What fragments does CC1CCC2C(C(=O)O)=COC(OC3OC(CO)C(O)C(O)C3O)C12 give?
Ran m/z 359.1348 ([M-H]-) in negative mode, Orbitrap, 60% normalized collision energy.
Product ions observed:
above 30% of base peak: 59.013 [C2H3O2-] / 135.081 [C9H11O-]
5-30%: 41.003 [C2HO-] / 43.018 [C2H3O-] / 71.013 [C3H3O2-] / 85.029 [C4H5O2-] / 89.024 [C3H5O3-] / 101.024 [C4H5O3-] / 109.065 [C7H9O-] / 153.091 [C9H13O2-]
below 5%: 87.008 [C3H3O3-] / 93.034 [C6H5O-] / 113.024 [C5H5O3-] / 179.107 [C11H15O2-]
